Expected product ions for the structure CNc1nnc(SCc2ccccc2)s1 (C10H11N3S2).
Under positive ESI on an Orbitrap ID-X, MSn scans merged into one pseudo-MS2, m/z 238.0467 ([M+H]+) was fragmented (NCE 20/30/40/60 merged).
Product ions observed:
TALL (above 30% of base peak): 65.039; 91.054 [C7H7+]. MEDIUM (5-30%): 238.047 [C10H12N3S2+]. SHORT (below 5%): 51.023; 57.045; 63.023.
